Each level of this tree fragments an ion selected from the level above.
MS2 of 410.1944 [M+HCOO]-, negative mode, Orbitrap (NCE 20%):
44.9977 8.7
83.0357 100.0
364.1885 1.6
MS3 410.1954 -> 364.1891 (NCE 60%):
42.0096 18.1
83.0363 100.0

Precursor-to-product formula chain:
C20H24N7O3- -(CH2O2)-> C19H22N7O-
State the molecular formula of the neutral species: C19H23N7O. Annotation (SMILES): Cc1nnnn1C(Cc1ccccc1)C(=O)NCc1cccc(N(C)C)n1.
